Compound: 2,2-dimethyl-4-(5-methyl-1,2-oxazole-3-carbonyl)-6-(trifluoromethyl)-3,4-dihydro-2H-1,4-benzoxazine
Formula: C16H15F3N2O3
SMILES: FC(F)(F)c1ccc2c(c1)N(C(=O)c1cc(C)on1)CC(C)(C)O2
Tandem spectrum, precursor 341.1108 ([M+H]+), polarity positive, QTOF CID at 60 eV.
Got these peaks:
```text
82.0655[7] "C5H8N+"
110.0246[100]
133.0267[10] "C6H4F3+"
148.0372[16] "C6H5F3N+"
161.0220[8] "C7H4F3O+"
176.0328[4] "C7H5F3NO+"
188.0324[36] "C8H5F3NO+"
202.0476[5] "C9H7F3NO+"
214.0485[6] "C10H7F3NO+"
216.0628[7] "C10H9F3NO+"
```
CCS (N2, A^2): 169.1
